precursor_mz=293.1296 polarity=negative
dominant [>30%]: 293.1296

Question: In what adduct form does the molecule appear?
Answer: [M-H]-
Question: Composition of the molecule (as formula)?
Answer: C18H18N2O2
Question: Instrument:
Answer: Orbitrap ID-X
Question: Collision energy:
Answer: 20% (normalized)
